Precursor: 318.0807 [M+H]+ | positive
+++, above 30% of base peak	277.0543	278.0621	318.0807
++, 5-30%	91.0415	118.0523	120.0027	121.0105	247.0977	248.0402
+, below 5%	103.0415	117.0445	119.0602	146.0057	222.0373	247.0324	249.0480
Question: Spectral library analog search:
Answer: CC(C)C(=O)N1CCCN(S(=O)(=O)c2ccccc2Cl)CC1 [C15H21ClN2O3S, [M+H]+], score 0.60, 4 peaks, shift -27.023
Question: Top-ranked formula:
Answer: C17H11N5S
Question: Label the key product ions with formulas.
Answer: 278.0621 C15H10N4S+; 277.0543 C15H9N4S+; 247.0977 C15H11N4+
Question: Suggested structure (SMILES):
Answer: N#CCSc1nc2ccccc2c2nc(-c3ccccc3)nn12
Question: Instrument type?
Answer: Orbitrap ID-X, MSn scans merged into one pseudo-MS2
Question: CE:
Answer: merged NCE 20/40/45/60
